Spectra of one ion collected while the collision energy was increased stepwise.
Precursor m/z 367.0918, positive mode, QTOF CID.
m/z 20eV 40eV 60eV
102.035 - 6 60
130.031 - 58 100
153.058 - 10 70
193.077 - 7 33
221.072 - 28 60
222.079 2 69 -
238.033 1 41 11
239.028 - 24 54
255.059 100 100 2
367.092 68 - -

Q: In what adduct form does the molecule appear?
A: [M+H]+
Q: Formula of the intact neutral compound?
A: C20H15FN2O2S
Q: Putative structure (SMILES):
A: O=c1c2ccccc2c(-c2cccs2)nn1CCOc1ccccc1F
